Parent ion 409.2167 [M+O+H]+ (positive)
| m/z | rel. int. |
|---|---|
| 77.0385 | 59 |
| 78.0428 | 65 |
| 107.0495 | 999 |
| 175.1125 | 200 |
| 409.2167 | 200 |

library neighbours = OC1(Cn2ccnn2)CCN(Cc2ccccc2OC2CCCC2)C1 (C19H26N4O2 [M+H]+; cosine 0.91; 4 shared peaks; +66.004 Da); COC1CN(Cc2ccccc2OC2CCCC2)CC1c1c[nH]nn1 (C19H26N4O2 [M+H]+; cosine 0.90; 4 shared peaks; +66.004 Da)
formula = C21H32N2O3S
fragments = 175.1125 C12H15O+, 107.0495 C7H7O+, 77.0385 C6H5+
diagnostic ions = 77.0385 = phenyl
name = 4-(1-{[2-(cyclopentyloxy)phenyl]methyl}piperidin-4-yl)-1lambda6-thiomorpholine-1,1-dione
smiles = O=S1(=O)CCN(C2CCN(Cc3ccccc3OC3CCCC3)CC2)CC1
instrument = Bruker timsTOF Pro 2
collision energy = stepped 20/40/60 eV
ccs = 207.0
